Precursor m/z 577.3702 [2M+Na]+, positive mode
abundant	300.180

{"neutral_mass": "277.1903", "formula": "C14H23N5O", "precursor_ion": "C28H46N10NaO2+", "instrument": "Bruker timsTOF Pro 2", "collision_energy": "stepped 20/40/60 eV", "ccs": "228.8"}
